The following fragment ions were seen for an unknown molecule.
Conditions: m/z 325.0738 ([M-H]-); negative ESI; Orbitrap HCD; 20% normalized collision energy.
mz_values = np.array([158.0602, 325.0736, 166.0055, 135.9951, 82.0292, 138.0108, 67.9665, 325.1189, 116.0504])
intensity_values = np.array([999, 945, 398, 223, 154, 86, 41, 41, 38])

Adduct [M-H]- -> M = 325.0738 + 1.0073 = 326.0811 Da
Got 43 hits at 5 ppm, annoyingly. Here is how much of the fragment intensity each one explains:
C8H13ClF2N8O2 -2.2 ppm, 100%
C11H11F5N4O2 +2.6 ppm, 98%
C18H15ClN2O2 -3.5 ppm, 100%
C9H17ClFN6O2P -3.8 ppm, 100%
Rather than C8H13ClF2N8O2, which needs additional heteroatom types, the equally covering C18H15ClN2O2 is selected (-3.5 ppm, RDBE 12).
Interpreting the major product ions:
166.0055 C8H5ClNO-, loss of C10H9NO
158.0602 C10H8NO-, loss of C8H6ClNO
138.0108 C7H5ClN-, loss of C11H9NO2
116.0504 C8H6N-, loss of C10H8ClNO2
82.0292 C4H4NO-, loss of C14H10ClNO
Here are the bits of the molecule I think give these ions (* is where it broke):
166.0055 *C(=O)NCc1ccc(Cl)cc1
158.0602 *c1c(-c2ccccc2)noc1C
138.0108 *NCc1ccc(Cl)cc1
82.0292 *c1noc(C)c1*
Compound: Cc1onc(-c2ccccc2)c1C(=O)NCc1ccc(Cl)cc1; Formula: C18H15ClN2O2
